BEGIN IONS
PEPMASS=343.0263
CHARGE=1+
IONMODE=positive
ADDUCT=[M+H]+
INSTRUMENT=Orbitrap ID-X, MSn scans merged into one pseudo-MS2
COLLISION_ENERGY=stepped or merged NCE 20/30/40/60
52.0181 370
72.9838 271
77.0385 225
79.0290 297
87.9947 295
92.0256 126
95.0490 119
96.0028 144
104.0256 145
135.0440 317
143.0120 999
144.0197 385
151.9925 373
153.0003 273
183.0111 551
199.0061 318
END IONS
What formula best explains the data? C12H11ClN4O4S
What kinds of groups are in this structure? ester; methoxy; sulfonamide; benzene ring; aryl chloride
Inferred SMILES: COC(=O)c1ccccc1S(=O)(=O)NNc1ccc(Cl)nn1
